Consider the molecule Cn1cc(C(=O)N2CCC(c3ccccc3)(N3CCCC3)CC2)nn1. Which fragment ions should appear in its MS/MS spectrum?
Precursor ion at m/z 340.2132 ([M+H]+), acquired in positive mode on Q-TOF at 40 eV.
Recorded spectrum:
158.097 ... 12 [C11H12N+]; 143.086 ... 60 [C11H11+]; 141.071 ... 4 [C11H9+]; 139.062 ... 42 [C5H7N4O+]; 128.063 ... 42 [C10H8+]; 127.055 ... 5 [C10H7+]; 115.055 ... 8 [C9H7+]; 111.056 ... 5; 110.036 ... 100 [C4H4N3O+]; 84.045 ... 8 [C4H6NO+]; 82.030 ... 4 [C4H4NO+]; 72.082 ... 31 [C4H10N+]
CCS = 177.0
